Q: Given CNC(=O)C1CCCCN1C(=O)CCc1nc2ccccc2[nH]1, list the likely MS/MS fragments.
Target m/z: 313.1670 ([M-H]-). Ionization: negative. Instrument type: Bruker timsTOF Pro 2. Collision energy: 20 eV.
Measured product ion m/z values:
{313.1679, 100} = C17H21N4O2-, {282.1248, 22} = C16H16N3O2-, {256.1460, 8} = C15H18N3O-,
{202.0984, 15} = C11H12N3O-, {171.0568, 78} = C10H7N2O-, {143.0615, 3} = C9H7N2-,
{141.1036, 49} = C7H13N2O-
